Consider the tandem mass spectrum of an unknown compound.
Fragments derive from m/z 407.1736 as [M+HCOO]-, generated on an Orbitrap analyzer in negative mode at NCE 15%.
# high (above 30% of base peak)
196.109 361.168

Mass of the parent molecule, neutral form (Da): 362.1754
Any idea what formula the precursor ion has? C19H24FN4O5-
Assign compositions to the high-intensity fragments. 361.168 C18H22FN4O3-; 196.109 C9H14N3O2-
What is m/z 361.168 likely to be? C18H22FN4O3-
Give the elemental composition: C18H23FN4O3
In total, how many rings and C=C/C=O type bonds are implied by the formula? 9
Report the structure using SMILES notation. CCc1ccc(NC(=O)N2CCC3(C2)NC(=O)N(C(C)C)C3=O)cc1F
